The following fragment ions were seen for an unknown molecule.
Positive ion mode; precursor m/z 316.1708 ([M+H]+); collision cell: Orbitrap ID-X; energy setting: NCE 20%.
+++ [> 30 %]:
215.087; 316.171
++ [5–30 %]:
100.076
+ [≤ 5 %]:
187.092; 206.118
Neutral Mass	315.1635
Formula	C19H22FNO2
Rdbe	9
Smiles	Fc1ccccc1COc1cccc(CNCC2CCCO2)c1
